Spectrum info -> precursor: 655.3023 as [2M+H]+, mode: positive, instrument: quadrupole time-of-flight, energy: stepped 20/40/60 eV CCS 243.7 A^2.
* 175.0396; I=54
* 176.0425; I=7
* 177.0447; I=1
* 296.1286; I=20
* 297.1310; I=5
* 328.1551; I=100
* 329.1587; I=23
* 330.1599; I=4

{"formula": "C19H21NO4", "fragments": "328.1551 C19H22NO4+; 296.1286 C18H18NO3+; 175.0396 C10H7O3+", "smiles": "COc1ccc2occ(C(=O)N3CC4CC5CC4C3C5OC)c2c1", "name": "2-methoxy-4-(5-methoxy-1-benzofuran-3-carbonyl)-4-azatricyclo[4.2.1.0,3,7]nonane"}
